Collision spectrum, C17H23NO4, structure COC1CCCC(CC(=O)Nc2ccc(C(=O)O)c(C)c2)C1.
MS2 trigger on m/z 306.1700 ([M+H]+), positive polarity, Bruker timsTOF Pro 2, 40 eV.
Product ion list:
95.0860 100
81.0703 74
150.0559 71
178.0506 63
135.0457 59
79.0548 28
108.0815 28
134.0608 23
232.1341 23
122.0606 15
123.0814 13
77.0392 13
97.1018 11
163.0512 10
152.0715 9
93.0579 8
105.0704 7
153.0553 5
Ion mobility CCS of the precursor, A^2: 179.4
